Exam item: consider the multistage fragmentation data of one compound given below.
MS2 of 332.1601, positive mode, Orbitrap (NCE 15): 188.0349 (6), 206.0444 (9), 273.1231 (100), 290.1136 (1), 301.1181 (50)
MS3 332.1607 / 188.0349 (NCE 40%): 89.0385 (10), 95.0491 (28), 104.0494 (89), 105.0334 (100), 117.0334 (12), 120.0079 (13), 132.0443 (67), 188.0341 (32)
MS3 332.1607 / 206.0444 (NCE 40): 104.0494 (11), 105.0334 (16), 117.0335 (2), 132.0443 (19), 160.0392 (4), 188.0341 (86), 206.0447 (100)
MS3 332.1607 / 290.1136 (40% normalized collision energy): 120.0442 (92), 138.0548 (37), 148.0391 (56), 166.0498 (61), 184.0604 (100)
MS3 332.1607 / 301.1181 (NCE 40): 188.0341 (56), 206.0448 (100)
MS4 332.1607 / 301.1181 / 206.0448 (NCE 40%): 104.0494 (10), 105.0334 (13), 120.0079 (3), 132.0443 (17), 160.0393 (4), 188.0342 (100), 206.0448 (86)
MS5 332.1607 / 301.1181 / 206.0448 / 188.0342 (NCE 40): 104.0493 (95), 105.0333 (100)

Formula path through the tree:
C17H22N3O4+, minus C7H16N2O gives C10H6NO3+
C17H22N3O4+, minus C3H6 gives C14H16N3O4+
C17H22N3O4+, minus CH5N gives C16H17N2O4+
Q: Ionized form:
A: [M+H]+
Q: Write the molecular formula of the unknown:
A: C17H21N3O4
Q: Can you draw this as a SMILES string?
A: CNC(=O)C(CC(C)C)NC(=O)c1ccc(-c2ccco2)[nH]c1=O
